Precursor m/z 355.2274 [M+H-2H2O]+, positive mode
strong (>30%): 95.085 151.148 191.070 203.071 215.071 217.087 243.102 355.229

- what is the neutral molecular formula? C23H34O5
- Note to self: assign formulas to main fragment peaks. 243.102 C15H15O3+, 203.071 C12H11O3+, 95.085 C7H11+
- Compound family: Benzenoids > Benzene and substituted derivatives > Phenoxyacetic acid derivatives
- SMILES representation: CCCCCC(O)CCC1C(O)CC2Cc3c(cccc3OCC(=O)O)CC21
- Which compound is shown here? Treprostinil
- Instrument: Orbitrap ID-X
- Which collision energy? NCE 20
